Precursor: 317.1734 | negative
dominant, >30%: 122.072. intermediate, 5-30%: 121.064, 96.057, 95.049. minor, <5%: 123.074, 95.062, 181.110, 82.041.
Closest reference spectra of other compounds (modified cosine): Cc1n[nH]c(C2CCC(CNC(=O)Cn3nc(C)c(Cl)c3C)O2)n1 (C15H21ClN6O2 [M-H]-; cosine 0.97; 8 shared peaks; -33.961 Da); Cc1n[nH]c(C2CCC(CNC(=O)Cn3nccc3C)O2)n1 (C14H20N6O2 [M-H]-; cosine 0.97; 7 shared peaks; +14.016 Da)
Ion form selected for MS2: [M-H]-
Formula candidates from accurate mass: C15H22N6O2 (+0.8 ppm), C15H30N2OS2 (+2.3 ppm), C14H26F4O3 (-3.6 ppm), C20H24F2O (+3.6 ppm), C15H24F6 (+7.7 ppm); 24 CHNOPSFCl formulas within 10 ppm
Identify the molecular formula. C15H22N6O2
Give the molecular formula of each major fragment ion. 122.072 C6H8N3-, 96.057 C4H6N3-, 95.049 C6H7O-
RDBE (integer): 8
Report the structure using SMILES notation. Cc1cc(C)n(CC(=O)NCC2CCC(c3nc(C)n[nH]3)O2)n1
Instrument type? Bruker timsTOF Pro 2
Which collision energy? 60 eV
CCS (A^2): 179.5
